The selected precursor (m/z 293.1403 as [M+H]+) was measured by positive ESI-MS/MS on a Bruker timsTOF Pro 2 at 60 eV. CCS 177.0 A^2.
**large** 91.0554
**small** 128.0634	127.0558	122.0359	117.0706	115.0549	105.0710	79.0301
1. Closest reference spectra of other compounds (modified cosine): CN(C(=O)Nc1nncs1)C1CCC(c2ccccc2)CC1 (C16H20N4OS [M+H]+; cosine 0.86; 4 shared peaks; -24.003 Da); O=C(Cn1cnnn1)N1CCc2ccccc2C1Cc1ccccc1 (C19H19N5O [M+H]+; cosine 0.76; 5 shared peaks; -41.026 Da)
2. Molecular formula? C17H16N4O
3. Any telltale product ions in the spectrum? 91.0554 = benzyl/tropylium
4. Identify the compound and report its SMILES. c1ccc(C2CCC(c3nc(-c4ncccn4)no3)C2)cc1
